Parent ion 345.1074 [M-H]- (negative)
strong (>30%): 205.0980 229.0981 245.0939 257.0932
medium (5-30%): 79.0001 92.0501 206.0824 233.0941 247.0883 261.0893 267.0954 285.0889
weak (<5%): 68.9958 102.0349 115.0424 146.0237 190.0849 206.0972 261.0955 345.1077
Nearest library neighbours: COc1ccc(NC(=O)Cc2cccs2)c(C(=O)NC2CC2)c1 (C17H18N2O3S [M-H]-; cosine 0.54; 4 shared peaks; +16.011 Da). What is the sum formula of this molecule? C15H17F3N2O4. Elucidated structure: O=C(COCC(F)(F)F)Nc1ccc(C(=O)N2CCOCC2)cc1. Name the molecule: N-[4-(morpholine-4-carbonyl)phenyl]-2-(2,2,2-trifluoroethoxy)acetamide. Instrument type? Bruker timsTOF Pro 2. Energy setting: 40 eV. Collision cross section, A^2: 183.7.
